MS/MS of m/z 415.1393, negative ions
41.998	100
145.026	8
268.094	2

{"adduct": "[M-H]-", "candidate_formulas": "C20H26F2O5S (-0.8 ppm), C17H29N4O2PS2 (-0.9 ppm), C21H19F3N4O2 (+1.4 ppm), C12H26Cl2N8O4 (+2.8 ppm), C14H22FN8O4P (-4.8 ppm); 90 CHNOPSFCl formulas within 5 ppm", "formula": "C21H19F3N4O2", "fragments": "41.998 CNO-", "rdbe": "13", "groups": "amide; benzene ring; pyridine; trifluoromethyl", "smiles": "O=C(NC1(c2nc(-c3ccncc3)no2)CCCCC1)c1ccc(C(F)(F)F)cc1", "instrument": "Orbitrap ID-X", "collision_energy": "60% (normalized)"}
